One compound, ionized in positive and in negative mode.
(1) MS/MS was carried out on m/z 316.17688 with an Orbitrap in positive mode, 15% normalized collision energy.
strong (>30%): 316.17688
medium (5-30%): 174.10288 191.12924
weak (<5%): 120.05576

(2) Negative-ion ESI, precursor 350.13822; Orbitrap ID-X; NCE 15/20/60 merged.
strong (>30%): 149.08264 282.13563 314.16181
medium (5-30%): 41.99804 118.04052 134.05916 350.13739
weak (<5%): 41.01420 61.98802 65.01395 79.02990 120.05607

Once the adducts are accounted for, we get 315.1696 from 316.17688 as [M+H]+; 315.1688 from 350.13822 as [M+Cl]-.
Molecular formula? C16H21N5O2
Major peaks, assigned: from the [M+H]+ precursor, 191.12924 C10H15N4+, 174.10288 C10H12N3+, 120.05576 C6H6N3+
Structural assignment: CC(C)C(NC(=O)C1CCCC(=O)N1)c1nnc2ccccn12
